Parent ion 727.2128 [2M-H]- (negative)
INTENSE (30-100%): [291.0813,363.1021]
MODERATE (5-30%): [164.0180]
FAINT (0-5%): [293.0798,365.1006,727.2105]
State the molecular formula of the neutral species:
C17H20N2O5S
SMILES:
O=C(O)CCN(C(=O)c1ccc2c(c1)NC(=O)CS2)C1CCOCC1
MS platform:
Bruker timsTOF Pro 2
CE:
20/40/60 eV combined
Collision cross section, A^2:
256.1
